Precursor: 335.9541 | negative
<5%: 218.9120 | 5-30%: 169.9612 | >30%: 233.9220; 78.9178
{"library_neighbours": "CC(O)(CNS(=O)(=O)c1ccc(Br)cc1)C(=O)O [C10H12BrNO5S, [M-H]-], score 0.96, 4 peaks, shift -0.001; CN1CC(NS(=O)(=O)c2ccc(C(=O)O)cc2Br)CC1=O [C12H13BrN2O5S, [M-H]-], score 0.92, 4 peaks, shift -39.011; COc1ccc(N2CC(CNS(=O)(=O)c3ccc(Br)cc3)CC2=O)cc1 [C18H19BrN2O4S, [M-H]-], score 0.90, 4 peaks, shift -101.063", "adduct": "[M-H]-", "formula": "C10H12BrNO5S", "groups": "carboxylic acid; alcohol; sulfonamide; benzene ring; aryl bromide", "smiles": "CC(O)(CNS(=O)(=O)c1cccc(Br)c1)C(=O)O", "instrument": "Bruker timsTOF Pro 2", "collision_energy": "40 eV", "ccs": "172.8"}
